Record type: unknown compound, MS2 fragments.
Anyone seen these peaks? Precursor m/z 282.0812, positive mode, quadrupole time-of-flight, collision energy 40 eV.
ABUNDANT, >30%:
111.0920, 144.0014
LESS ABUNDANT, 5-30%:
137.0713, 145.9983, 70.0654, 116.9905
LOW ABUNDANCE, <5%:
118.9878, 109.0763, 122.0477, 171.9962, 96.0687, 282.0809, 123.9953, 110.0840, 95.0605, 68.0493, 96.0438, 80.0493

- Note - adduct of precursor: [M+H]+
- Assigned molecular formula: C13H13ClFN3O
- Structure, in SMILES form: c1c(Cl)ccc(NC(=O)c2c(C)nn(C)c2C)c1F
